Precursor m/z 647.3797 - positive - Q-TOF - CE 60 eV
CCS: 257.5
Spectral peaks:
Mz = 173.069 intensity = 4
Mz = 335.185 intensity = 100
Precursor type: [2M+Na]+. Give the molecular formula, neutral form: C18H24N4O. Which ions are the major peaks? 335.185 C18H24N4NaO+, 173.069 C8H10N2NaO+. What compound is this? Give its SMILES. Cc1cnc(C(=O)NC2CCCc3cn(C(C)C)nc32)cc1C.
